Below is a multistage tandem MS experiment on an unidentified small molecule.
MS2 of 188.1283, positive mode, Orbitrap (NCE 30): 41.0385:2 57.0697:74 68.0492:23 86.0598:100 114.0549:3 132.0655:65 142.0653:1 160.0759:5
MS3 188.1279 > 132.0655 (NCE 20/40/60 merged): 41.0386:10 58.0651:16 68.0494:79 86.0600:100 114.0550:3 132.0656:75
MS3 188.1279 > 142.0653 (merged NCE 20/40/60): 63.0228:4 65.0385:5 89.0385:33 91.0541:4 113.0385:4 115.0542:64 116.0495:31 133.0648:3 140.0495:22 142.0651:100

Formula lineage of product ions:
C9H18NO3+ -(C4H8)-> C5H10NO3+
1. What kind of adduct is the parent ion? [M+H]+
2. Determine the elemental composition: C9H17NO3
3. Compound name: H-Hyp(tBu)-OH
4. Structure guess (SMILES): CC(C)(C)OC1CNC(C(=O)O)C1
